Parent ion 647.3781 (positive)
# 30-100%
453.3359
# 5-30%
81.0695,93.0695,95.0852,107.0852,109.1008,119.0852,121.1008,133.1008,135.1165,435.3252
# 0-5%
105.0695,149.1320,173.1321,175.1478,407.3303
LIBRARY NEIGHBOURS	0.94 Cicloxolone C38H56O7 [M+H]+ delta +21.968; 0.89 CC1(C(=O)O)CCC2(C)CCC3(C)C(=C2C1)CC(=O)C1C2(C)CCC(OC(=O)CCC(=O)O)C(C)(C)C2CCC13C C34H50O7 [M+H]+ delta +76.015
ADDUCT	[M+H]+
NEUTRAL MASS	646.3717
CANDIDATE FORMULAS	C25H53ClF6N8S (+0.3 ppm), C36H54O10 (-1.4 ppm), C29H50F3N8O3P (+2.0 ppm), C23H52F6N10S2 (-2.1 ppm); 209 CHNOPSFCl formulas within 5 ppm
FORMULA	C36H54O10
FRAGMENTS	453.3359 C30H45O3+, 107.0852 C8H11+, 95.0852 C7H11+
NP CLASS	Terpenoids / Triterpenoids
GROUPS	carboxylic acid, ketone, alcohol, glycoside
SMILES	CC1(C(=O)O)CCC2(C)CCC3(C)C(=CC(=O)C4C5(C)CCC(OC6OC(C(=O)O)C(O)C(O)C6O)C(C)(C)C5CCC43C)C2C1
NAME	Monoglucuronylglycyrrhetinic acid
MAIN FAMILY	Fabaceae
INSTRUMENT	Orbitrap ID-X, MSn scans merged into one pseudo-MS2
COLLISION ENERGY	NCE 20/30/40/60 merged
